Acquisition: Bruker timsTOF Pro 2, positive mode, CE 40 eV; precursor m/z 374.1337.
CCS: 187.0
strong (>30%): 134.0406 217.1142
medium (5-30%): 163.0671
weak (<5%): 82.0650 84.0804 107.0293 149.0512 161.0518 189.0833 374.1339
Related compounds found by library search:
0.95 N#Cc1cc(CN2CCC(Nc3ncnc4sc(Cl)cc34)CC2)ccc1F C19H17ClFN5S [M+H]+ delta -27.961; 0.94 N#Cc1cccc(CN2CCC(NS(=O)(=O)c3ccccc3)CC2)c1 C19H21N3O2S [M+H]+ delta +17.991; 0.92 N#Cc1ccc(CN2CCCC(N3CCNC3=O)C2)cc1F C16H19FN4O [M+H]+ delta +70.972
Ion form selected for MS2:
[M+H]+
Formula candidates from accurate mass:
C19H20FN3O2S (+1.1 ppm), C9H21F2N9OS2 (-3.8 ppm), C14H20F5N3OS (+4.6 ppm), C21H18F3NO2 (-6.8 ppm); 102 CHNOPSFCl formulas within 10 ppm
Molecular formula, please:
C19H20FN3O2S
Canonical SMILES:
C(#N)c1ccc(CN2CCC(NS(=O)(=O)c3ccccc3)CC2)c(F)c1
